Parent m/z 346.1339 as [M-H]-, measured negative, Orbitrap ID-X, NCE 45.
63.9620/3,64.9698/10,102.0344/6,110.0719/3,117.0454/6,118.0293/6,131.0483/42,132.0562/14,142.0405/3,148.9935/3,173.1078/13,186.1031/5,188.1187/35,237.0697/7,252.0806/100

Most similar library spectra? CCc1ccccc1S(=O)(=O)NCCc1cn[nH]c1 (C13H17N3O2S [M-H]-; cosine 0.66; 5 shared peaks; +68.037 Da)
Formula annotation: C16H21N5O2S
The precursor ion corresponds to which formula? C16H20N5O2S-
Fragment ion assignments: 252.0806 C11H14N3O2S-; 173.1078 C11H13N2-; 64.9698 HO2S-
Double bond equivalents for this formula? 9
Annotated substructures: aniline nitrogen; nitrile; sulfonamide; benzene ring; pyrazole
Q: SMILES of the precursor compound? S(=O)(=O)(NCCc1cn[nH]c1)c1ccc(C#N)cc1NCCCC
